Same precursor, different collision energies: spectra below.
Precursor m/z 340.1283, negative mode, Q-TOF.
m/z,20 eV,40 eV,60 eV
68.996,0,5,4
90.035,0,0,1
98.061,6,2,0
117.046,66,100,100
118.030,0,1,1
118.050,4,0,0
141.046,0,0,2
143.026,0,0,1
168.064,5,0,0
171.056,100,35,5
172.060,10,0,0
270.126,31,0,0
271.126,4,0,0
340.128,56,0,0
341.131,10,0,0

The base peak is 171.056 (C10H7N2O-) when the collision energy is low and 117.046 (C7H5N2-) when it is high.
{"adduct": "[M-H]-", "formula": "C16H18F3N3O2", "smiles": "O=C(CCN1CCCC1C(O)C(F)(F)F)Nc1ccc(C#N)cc1", "name": "N-(4-cyanophenyl)-3-[2-(2,2,2-trifluoro-1-hydroxyethyl)pyrrolidin-1-yl]propanamide"}
